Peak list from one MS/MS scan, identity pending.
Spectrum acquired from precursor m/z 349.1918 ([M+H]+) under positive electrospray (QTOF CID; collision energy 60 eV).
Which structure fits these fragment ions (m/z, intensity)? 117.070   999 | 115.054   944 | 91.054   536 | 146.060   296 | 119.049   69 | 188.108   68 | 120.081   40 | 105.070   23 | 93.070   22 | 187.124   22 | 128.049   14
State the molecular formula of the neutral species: C22H24N2O2
Annotation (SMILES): O=C(CCCNC(=O)C1(c2ccccc2)CC1)N1Cc2ccccc2C1
Name: N-[4-(2,3-dihydro-1H-isoindol-2-yl)-4-oxobutyl]-1-phenylcyclopropane-1-carboxamide
